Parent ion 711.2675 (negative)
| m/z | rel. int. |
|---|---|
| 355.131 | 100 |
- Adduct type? [2M-H]-
- Composition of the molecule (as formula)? C19H20N2O5
- Which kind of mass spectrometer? Bruker timsTOF Pro 2
- CE: 20 eV
- CCS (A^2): 252.3
